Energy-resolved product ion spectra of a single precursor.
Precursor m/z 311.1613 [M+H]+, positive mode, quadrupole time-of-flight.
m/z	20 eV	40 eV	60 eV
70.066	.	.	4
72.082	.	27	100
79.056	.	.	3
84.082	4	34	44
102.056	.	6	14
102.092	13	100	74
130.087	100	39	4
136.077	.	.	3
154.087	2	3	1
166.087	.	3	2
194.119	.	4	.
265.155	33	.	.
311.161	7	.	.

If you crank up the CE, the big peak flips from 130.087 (C6H12NO2+) to 72.082 (C4H10N+).
Q: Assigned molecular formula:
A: C15H22N2O5
Q: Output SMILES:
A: CCC(C(=O)O)N(C)CC(=O)Nc1cc(OC)cc(OC)c1
